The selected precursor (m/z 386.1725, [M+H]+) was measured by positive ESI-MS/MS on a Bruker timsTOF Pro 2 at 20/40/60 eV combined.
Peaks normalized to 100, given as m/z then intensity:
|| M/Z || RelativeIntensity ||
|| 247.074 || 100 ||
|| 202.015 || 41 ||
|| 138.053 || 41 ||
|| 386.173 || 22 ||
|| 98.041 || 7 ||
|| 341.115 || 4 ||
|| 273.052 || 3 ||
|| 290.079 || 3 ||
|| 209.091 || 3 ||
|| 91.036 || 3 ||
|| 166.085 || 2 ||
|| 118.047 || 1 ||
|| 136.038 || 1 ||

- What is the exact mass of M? 385.1647
- What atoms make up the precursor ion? C15H27F3N3O3S+
- Determine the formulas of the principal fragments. 341.115 C13H20F3N2O3S+, 202.015 C5H7F3NO2S+, 138.053 C5H7F3N+
- Interpret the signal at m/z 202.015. C5H7F3NO2S+
- Which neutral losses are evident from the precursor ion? C2H7N (dimethylamine or ethylamine) to 341.115
- Top-ranked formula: C15H26F3N3O3S
- IHD? 3
- Substructures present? sulfonamide, urea, pyrrolidine, trifluoromethyl
- Suggested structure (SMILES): CN(C)S(=O)(=O)C1CN(C(=O)NCC2CC(C)(C)C2)CC1C(F)(F)F
- What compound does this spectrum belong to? (3S,4S)-N-[(3,3-dimethylcyclobutyl)methyl]-3-(dimethylsulfamoyl)-4-(trifluoromethyl)pyrrolidine-1-carboxamide
